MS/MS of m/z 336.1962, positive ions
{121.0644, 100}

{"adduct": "[M+H]+", "candidate_formulas": "C22H25NO2 (+1.2 ppm), C16H31Cl2N3 (-1.7 ppm), C14H29N3O4S (+3.1 ppm); 13 CHNOPSFCl formulas within 5 ppm", "formula": "C22H25NO2", "diagnostic_ions": "121.0644 = methoxybenzyl", "smiles": "COc1ccc(CNCCC(c2ccc(C)cc2)c2ccco2)cc1", "instrument": "Orbitrap ID-X", "collision_energy": "NCE 30"}
